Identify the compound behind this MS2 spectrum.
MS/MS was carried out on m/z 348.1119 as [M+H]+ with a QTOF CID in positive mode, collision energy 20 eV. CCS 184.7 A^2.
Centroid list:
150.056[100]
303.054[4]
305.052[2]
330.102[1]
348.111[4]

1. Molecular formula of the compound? C17H18ClN3O3
2. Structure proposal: Cc1ccc(C(=O)Nc2ccc(Cl)c(C(=O)N(C)C)c2)c(=O)n1C
